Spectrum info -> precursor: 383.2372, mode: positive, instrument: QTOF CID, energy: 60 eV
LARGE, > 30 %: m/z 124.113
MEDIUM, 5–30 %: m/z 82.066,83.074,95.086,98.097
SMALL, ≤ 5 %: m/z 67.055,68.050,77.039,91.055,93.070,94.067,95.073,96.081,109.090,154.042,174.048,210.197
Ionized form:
[M+H]+
Mass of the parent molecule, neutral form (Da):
382.2293
Can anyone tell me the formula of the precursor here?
C18H29F2N6O+
Fragment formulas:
124.113 C8H14N+; 98.097 C6H12N+; 95.086 C7H11+; 83.074 C5H9N+; 82.066 C5H8N+
Calculated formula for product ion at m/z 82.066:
C5H8N+
Determine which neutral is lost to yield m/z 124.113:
C10H15F2N5O
Based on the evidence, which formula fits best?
C18H28F2N6O
What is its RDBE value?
7
Which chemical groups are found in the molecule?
tertiary amine, urea, piperidine, piperazine, pyrrolidine, pyrazole
Name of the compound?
N-[1-(2,2-difluoroethyl)-1H-pyrazol-3-yl]-4-{8-methyl-8-azabicyclo[3.2.1]octan-3-yl}piperazine-1-carboxamide
Report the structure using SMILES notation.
CN1C2CCC1CC(N1CCN(C(=O)Nc3ccn(CC(F)F)n3)CC1)C2
